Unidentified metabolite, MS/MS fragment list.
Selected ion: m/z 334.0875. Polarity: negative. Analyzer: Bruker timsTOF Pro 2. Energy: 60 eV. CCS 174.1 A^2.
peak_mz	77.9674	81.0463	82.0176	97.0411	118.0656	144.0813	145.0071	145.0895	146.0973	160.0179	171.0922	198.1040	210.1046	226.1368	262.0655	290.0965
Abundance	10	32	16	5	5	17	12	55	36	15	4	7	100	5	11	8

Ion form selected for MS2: [M-H]-. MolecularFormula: C15H17N3O4S. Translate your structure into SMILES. Cn1nccc1S(=O)(=O)Nc1cc2c(cc1C(=O)O)CCCC2.
